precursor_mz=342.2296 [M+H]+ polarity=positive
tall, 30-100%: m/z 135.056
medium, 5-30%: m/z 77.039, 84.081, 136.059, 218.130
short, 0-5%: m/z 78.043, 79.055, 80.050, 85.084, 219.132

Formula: C19H27N5O
Precursor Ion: C19H28N5O+
Fragments: 218.130 C12H16N3O+, 135.056 C7H7N2O+, 84.081 C5H10N+
Groups: amide, pyrrolidine, pyrazole
Smiles: CC(C)(C)n1nc(C(=O)N2CCCC2Cn2cccn2)cc1C1CC1
Instrument: Bruker timsTOF Pro 2
Collision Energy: 60 eV
Ccs: 188.8
